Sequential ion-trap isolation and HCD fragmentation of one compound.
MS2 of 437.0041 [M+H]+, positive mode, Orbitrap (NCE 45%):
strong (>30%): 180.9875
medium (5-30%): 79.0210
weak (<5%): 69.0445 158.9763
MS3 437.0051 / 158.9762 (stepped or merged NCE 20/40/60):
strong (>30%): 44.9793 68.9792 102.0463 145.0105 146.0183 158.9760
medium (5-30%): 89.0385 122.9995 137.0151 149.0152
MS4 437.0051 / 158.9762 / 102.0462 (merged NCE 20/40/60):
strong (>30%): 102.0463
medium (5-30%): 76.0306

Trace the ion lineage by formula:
C20H16Cl3N2OS+, minus C13H11ClN2OS gives C7H5Cl2+
FORMULA	C20H15Cl3N2OS
CLASS	Benzothiophenes / 1-benzothiophenes
NAME	Sertaconazole
SMILES	Clc1ccc(C(Cn2ccnc2)OCc2csc3c(Cl)cccc23)c(Cl)c1
